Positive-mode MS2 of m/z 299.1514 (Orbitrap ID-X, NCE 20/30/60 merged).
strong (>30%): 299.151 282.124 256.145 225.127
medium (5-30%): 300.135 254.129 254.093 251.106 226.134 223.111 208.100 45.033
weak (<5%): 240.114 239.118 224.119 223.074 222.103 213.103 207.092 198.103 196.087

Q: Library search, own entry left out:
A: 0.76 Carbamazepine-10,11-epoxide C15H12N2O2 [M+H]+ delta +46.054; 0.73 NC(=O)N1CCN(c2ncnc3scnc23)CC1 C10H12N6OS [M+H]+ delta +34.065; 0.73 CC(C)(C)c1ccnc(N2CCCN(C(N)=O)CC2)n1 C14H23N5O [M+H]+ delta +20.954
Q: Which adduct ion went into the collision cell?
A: [M+H]+
Q: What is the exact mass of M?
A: 298.1430
Q: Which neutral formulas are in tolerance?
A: C11H21F3N4S (+0.7 ppm), C13H27FO2S2 (+1.6 ppm), C15H23ClN2O2 (-2.3 ppm), C16H18N4O2 (+3.8 ppm); 13 CHNOPSFCl formulas within 5 ppm
Q: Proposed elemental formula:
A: C16H18N4O2
Q: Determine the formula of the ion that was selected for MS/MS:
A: C16H19N4O2+
Q: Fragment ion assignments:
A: 282.124 C16H16N3O2+, 256.145 C15H18N3O+, 254.093 C14H12N3O2+
Q: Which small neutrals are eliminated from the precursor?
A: H3N (ammonia) to 282.124, CHNO (isocyanic acid) to 256.145
Q: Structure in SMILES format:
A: C(OC)c1cncc(-c2cnc3c(c2)CCCN3C(N)=O)c1
